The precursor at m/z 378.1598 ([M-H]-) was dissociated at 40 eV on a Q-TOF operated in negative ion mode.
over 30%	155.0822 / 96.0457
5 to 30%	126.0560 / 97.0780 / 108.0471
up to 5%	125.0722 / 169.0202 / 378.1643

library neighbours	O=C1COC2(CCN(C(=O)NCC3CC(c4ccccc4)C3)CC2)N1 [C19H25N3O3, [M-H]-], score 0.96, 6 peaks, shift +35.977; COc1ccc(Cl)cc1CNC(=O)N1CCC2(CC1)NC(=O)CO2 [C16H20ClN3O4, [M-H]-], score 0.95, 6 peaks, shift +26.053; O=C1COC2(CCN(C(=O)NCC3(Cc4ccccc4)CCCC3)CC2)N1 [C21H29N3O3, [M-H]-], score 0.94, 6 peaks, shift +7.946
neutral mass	379.1663
candidate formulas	C19H26ClN3O3 (+2.1 ppm), C15H22FN9S (-8.5 ppm), C14H22N9O2P (+9.7 ppm); 78 CHNOPSFCl formulas within 10 ppm
formula	C19H26ClN3O3
fragments	155.0822 C7H11N2O2-; 126.0560 C6H8NO2-; 96.0457 C5H6NO-
smiles	CC(C)C(CNC(=O)N1CCC2(CC1)NC(=O)CO2)c1ccc(Cl)cc1
